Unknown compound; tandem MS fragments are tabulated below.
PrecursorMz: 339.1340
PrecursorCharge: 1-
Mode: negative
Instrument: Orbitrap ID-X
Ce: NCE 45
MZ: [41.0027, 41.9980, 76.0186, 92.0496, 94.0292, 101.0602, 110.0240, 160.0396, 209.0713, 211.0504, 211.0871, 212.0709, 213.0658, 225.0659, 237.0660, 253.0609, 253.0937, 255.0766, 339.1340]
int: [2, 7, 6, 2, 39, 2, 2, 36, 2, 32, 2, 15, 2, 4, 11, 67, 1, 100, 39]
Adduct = [M-H]-
Neutral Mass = 340.1423
Precursor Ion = C19H19N2O4-
Fragments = 255.0766 C14H11N2O3-, 253.0609 C14H9N2O3-, 237.0660 C14H9N2O2-, 211.0504 C12H7N2O2-, 160.0396 C9H6NO2-, 94.0292 C5H4NO-, 76.0186 C5H2N-, 41.9980 CNO-
Diagnostic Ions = 41.9980 = cyanate
Formula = C19H20N2O4
Rdbe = 11
Groups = amide; ketone; benzene ring; pyridine
Smiles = CC(=O)c1cccc(NC(=O)c2ccc(OC3CCOCC3)nc2)c1
Name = N-(3-acetylphenyl)-6-(oxan-4-yloxy)pyridine-3-carboxamide
